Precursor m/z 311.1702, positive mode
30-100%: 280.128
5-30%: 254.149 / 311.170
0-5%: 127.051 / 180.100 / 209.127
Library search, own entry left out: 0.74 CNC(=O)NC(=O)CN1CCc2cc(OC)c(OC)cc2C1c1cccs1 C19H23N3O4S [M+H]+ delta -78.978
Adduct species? [M+H]+
Chemical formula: C12H21F3N4O2
Inferred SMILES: CNC(=O)NC(=O)CN1CCN(CC(F)(F)F)CC1(C)C
Which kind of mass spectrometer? Bruker timsTOF Pro 2
CE: 20 eV
